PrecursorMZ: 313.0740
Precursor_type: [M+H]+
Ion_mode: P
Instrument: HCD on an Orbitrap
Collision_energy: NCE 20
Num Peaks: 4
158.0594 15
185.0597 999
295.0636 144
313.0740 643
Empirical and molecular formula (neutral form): C17H13ClN2O2
2D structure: COc1cc2ccccc2cc1C(=O)Nc1ccc(Cl)cn1
Name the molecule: N-(5-chloropyridin-2-yl)-3-methoxynaphthalene-2-carboxamide
